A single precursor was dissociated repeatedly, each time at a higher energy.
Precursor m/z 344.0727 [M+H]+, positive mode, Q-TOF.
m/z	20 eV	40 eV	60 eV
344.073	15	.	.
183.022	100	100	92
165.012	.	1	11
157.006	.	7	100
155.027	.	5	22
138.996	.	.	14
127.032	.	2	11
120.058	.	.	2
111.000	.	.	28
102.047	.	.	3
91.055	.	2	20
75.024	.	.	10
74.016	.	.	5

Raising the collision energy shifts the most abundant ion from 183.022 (C9H8ClO2+) to 157.006 (C7H6ClO2+).
Q: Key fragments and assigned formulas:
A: 183.022 C9H8ClO2+, 165.012 C9H6ClO+, 157.006 C7H6ClO2+, 155.027 C8H8ClO+, 138.996 C7H4ClO+, 127.032 C7H8Cl+, 111.000 C6H4Cl+, 91.055 C7H7+
Q: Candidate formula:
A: C15H18ClNO4S
Q: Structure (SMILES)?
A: O=S1(=O)CC2CN(Cc3cc4c(cc3Cl)OCCO4)CC2C1
